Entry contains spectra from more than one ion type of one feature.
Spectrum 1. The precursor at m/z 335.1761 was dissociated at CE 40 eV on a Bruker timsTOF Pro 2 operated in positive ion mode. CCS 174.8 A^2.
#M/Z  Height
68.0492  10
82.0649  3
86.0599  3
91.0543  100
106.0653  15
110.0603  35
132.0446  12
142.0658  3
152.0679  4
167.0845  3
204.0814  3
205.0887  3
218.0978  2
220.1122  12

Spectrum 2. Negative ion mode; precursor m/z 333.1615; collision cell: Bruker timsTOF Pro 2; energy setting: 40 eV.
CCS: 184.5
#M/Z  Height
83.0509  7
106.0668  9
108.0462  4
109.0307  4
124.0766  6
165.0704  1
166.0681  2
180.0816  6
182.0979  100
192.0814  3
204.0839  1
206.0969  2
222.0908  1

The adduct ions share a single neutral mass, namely 334.1688 from 335.1761 as [M+H]+; 334.1688 from 333.1615 as [M-H]-.
formula: C21H22N2O2
fragments: from the [M-H]- precursor, 182.0979 C13H12N-; 180.0816 C13H10N-; 124.0766 C7H10NO-; 108.0462 C6H6NO-; 106.0668 C7H8N-
smiles: Cc1noc(C)c1CCC(=O)Nc1ccccc1Cc1ccccc1
name: N-(2-benzylphenyl)-3-(3,5-dimethyl-1,2-oxazol-4-yl)propanamide
